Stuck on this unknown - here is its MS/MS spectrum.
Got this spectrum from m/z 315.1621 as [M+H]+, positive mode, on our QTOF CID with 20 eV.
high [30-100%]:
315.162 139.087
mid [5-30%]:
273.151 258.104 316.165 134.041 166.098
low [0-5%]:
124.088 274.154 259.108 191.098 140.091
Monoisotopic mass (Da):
314.1543
Determine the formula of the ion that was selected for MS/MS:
C17H20FN4O+
Formula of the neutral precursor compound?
C17H19FN4O
Exam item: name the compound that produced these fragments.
2-fluoro-5-{[(2S,3S)-2-methyl-3-(5-methyl-1,3,4-oxadiazol-2-yl)piperidin-1-yl]methyl}benzonitrile
Structural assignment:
Cc1nnc(C2CCCN(Cc3ccc(F)c(C#N)c3)C2C)o1
